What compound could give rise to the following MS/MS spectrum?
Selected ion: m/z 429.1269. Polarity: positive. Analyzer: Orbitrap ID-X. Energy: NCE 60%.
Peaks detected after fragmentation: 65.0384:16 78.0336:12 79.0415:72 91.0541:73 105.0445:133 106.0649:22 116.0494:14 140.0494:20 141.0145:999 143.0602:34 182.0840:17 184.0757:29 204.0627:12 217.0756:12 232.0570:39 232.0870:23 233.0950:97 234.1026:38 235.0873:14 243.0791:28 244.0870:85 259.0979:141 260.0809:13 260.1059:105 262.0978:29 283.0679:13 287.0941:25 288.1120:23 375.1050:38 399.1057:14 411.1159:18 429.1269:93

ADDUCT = [M+H]+
FORMULA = C23H14F2N6O
GROUPS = amide, benzene ring, pyridine, aryl fluoride
SMILES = c1ccc(NC(=O)c2c(F)cccc2F)cc1-c1ccc2nnc(-c3ccncc3)n2n1
